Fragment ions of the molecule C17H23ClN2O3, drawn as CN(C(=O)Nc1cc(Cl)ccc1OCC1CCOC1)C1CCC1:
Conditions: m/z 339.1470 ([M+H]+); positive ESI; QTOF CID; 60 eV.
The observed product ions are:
HIGH (30-100%) | 84.0815 [C5H10N+]
MID (5-30%) | 65.0392 [C5H5+] 68.0493 [C4H6N+] 82.0651 [C5H8N+] 90.0341 [C6H4N+] 93.0582 [C6H7N+] 112.0769 [C6H10NO+] 114.0101 [C5H5ClN+] 128.0266 [C6H7ClN+] 129.0705 [C10H9+] 142.0056 [C6H5ClNO+] 144.0212 [C6H7ClNO+] 156.0235 [C7H7ClNO+] 157.0875 160.0756 [C10H10NO+] 170.0012 [C7H5ClNO2+]
